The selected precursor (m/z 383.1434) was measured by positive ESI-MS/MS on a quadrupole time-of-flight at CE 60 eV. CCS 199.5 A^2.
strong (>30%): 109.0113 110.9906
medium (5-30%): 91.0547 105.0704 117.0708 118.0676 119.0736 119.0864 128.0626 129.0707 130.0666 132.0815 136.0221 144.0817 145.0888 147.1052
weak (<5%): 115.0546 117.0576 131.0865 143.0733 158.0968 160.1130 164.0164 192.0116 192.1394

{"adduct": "[M+H]+", "precursor_ion": "C21H23N2O3S+", "diagnostic_ions": "91.0547 = benzyl/tropylium", "formula": "C21H22N2O3S", "rdbe": "12", "smiles": "O=C(Cc1coc(-c2cccs2)n1)N1CCOC(c2ccc(CC)cc2)C1"}
